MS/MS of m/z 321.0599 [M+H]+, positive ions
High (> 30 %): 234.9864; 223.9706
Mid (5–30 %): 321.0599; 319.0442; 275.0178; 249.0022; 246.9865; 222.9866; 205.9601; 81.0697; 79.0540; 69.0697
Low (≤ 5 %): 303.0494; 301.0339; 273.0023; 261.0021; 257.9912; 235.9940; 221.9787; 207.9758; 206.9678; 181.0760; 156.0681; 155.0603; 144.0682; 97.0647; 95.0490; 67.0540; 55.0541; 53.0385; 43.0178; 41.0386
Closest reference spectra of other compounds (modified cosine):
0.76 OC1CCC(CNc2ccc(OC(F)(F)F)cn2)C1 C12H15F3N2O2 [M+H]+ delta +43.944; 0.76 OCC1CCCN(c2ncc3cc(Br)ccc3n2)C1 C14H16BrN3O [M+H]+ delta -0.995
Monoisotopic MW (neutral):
320.0524
Determine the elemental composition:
C15H17BrN2O
Substructures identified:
alcohol, benzene ring, pyridine, piperidine, aryl bromide
Please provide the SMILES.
n1c(N2CCC(CO)CC2)ccc2ccc(Br)cc12
Compound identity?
[1-(7-bromoquinolin-2-yl)piperidin-4-yl]methanol
Instrument:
Orbitrap ID-X
Energy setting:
NCE 60%
